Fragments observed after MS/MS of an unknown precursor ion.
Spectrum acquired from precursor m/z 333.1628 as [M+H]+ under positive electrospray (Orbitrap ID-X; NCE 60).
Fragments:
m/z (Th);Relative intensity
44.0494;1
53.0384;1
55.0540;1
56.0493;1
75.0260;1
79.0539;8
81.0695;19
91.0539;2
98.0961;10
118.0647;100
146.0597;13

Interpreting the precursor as [M+H]+ gives M = 333.1628 - 1.0073, i.e. 332.1555 Da.
5 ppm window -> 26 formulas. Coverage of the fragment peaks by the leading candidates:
C18H24N2O2S -1.0 ppm, 100%
C11H24N8S2 -3.0 ppm, 92%
C11H21FN8OS +3.7 ppm, 100%
Equal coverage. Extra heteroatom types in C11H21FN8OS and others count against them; C18H24N2O2S stands (-1.0 ppm, RDBE 8).
Diagnostic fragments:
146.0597 C9H8NO+, loss of C9H17NOS
118.0647 C8H8N+, loss of C10H17NO2S
98.0961 C6H12N+, loss of C12H13NO2S
81.0695 C6H9+, loss of C12H16N2O2S
79.0539 C6H7+, loss of C12H18N2O2S
Fragment-to-structure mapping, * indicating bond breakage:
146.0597 *CN1C(=O)Cc2ccccc21
98.0961 *C1CCCCN(*)C1
79.0539 *c1ccccc1*
Note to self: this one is CCSC1CCCCN(C(=O)CN2C(=O)Cc3ccccc32)C1, C18H24N2O2S.
